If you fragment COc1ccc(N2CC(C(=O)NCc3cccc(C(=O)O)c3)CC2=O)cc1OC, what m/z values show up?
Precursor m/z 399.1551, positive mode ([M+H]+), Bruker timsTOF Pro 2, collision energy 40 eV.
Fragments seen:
ABUNDANT (30-100%): 166.0871 [C9H12NO2+] 282.1132 | LESS ABUNDANT (5-30%): 151.0635 [C8H9NO2+] 223.1001 | LOW ABUNDANCE (0-5%): 119.0500 [C8H7O+] 122.0369 [C7H6O2+] 135.0451 [C8H7O2+] 138.0682 [C8H10O2+] 150.0558 [C8H8NO2+] 238.0875 239.0943 254.1187 264.1039 266.0824 267.0906
Ion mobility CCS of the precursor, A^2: 193.1
